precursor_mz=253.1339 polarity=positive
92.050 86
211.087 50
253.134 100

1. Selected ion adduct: [M+H-H2O]+
2. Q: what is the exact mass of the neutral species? 270.1368
3. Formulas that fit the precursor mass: C16H18N2O2 (+1.3 ppm), C14H23O3P (-4.8 ppm), C11H24FO4P (-9.0 ppm); 20 CHNOPSFCl formulas within 10 ppm
4. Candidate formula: C16H18N2O2
5. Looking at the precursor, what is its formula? C16H17N2O+
6. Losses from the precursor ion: C3H6 (propene) to 211.087
7. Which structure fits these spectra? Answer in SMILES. CC(C)Oc1ccc(C(=O)NCc2ccccn2)cc1
8. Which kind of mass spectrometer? Bruker timsTOF Pro 2
9. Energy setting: 20 eV
10. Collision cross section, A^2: 162.1
